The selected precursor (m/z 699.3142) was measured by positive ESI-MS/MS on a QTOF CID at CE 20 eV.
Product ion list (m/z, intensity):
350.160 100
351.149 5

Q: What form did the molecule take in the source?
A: [2M+H]+
Q: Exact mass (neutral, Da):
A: 349.1539
Q: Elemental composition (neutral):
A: C19H19N5O2
